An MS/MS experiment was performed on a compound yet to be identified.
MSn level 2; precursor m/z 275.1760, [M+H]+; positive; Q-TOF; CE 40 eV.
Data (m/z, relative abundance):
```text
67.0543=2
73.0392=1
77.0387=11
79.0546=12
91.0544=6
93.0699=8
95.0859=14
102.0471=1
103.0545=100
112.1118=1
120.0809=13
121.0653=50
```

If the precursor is [M+H]+, then M = 275.1760 - 1.0073 = 274.1687 Da.
10 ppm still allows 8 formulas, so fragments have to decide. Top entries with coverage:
C9H22N8S -0.3 ppm, 54%
C16H22N2O2 +2.2 ppm, 100%
C11H23ClN6 +5.3 ppm, 40%
C9H19FN8O +7.8 ppm, 55%
The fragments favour C16H22N2O2 (+2.2 ppm; RDBE 7).
Reading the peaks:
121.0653 C8H9O+, loss of C8H14N2O
120.0809 C8H10N+, loss of C8H13NO2
103.0545 C8H7+, loss of C8H16N2O2
95.0859 C7H11+, loss of C9H12N2O2
79.0546 C6H7+, loss of C10H16N2O2
These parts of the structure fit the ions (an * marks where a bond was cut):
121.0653 *C(CO)c1ccccc1
120.0809 *CC(N*)c1ccccc1
103.0545 *CC(*)c1ccccc1
95.0859 *CCC1=CCCC1
Structure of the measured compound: 3-[2-(cyclopent-1-en-1-yl)ethyl]-1-[(1S)-2-hydroxy-1-phenylethyl]urea, C16H22N2O2, O=C(NCCC1=CCCC1)NC(CO)c1ccccc1.
Mirror-image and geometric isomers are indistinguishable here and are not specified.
